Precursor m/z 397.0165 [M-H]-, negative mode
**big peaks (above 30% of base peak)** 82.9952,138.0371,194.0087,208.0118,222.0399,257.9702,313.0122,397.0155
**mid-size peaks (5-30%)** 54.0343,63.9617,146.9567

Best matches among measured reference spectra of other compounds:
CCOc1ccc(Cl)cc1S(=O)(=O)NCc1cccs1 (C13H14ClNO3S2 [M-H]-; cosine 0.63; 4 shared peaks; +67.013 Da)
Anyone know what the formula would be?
C16H18N2O2S4
Unsaturation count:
9
Please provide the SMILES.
CCC(NS(=O)(=O)c1ccc(-c2nc(CC)cs2)s1)c1cccs1
Annotated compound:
5-(4-ETHYL-1,3-THIAZOL-2-YL)-N-[1-(THIOPHEN-2-YL)PROPYL]THIOPHENE-2-SULFONAMIDE
Which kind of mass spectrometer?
Orbitrap ID-X
CE:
NCE 30%
